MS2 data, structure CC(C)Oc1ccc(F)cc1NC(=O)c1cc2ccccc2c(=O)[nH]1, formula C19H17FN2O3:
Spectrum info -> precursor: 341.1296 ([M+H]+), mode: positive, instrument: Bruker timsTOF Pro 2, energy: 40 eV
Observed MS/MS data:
strong (>30%): 144.0449 [C9H6NO+]
medium (5-30%): 89.0388 172.0399
weak (<5%): 117.0342 281.0723 [C16H10FN2O2+]
